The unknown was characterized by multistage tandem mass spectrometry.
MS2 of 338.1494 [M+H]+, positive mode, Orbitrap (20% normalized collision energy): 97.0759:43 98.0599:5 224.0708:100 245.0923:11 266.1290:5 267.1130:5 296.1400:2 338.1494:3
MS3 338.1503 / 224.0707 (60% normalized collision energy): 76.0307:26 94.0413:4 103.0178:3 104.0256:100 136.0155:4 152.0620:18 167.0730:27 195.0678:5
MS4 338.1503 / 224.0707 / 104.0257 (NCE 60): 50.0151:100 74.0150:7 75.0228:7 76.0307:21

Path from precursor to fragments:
C19H20N3O3+, minus C5H10N2O gives C14H10NO2+, minus C7H6NO gives C7H4O+
Identify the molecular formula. C19H19N3O3. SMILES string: O=C1CCN(C(=O)c2ccc(C(=O)Nc3ccccc3)cc2)CCN1.
